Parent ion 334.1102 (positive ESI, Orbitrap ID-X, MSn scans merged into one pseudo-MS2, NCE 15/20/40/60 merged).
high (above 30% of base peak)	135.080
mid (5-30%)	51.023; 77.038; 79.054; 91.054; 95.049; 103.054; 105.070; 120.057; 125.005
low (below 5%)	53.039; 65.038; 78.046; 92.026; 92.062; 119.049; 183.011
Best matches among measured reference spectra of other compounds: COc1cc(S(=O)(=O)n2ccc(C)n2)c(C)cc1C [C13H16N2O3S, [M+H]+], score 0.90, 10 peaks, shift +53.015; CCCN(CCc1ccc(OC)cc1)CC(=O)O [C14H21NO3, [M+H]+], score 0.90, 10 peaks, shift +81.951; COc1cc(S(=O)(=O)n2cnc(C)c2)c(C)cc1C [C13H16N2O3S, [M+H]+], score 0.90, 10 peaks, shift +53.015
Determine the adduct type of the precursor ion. [M+H]+
Which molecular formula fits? C17H19NO4S
Which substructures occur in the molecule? ester; amide; methoxy; benzene ring; thiophene
Structure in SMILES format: c1cc(C(C)NC(=O)COC(=O)c2sccc2C)ccc1OC
